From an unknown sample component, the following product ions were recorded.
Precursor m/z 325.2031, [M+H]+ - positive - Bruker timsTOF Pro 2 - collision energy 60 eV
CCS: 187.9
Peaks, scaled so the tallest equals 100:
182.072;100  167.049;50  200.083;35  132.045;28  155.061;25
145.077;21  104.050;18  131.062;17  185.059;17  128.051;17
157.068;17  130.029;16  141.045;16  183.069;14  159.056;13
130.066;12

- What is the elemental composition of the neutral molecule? C19H24N4O
- Name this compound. N-(1-methyl-3-phenyl-1H-pyrazol-4-yl)-2-azaspiro[4.4]nonane-2-carboxamide
- Top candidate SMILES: Cn1cc(NC(=O)N2CCC3(CCCC3)C2)c(-c2ccccc2)n1
